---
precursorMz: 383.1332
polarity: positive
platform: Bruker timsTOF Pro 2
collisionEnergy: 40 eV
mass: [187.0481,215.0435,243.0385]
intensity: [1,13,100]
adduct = [M+H]+
formula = C17H17F3N4O3
precursor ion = C17H18F3N4O3+
fragments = 243.0385 C10H6F3N2O2+; 215.0435 C9H6F3N2O+
smiles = O=C(c1ccc2c(c1)[nH]c(=O)n2CC(F)(F)F)N1CCN2C(=O)CCC2C1
